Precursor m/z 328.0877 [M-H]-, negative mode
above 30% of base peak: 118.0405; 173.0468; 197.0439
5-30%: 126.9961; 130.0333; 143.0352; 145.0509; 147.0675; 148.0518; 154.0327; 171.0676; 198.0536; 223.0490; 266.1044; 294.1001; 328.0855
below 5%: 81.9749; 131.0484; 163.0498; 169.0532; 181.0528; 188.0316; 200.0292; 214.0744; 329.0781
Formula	C15H15N5O2S
Fragments	173.0468 C8H5N4O-; 154.0327 C7H8NOS-; 145.0509 C7H5N4-; 126.9961 C4H3N2OS-; 118.0405 C6H4N3-
Smiles	O=C(NCc1nc2ncccc2[nH]1)c1csc(C2CCCO2)n1
Instrument	Bruker timsTOF Pro 2
Collision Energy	40 eV
Ccs	201.3
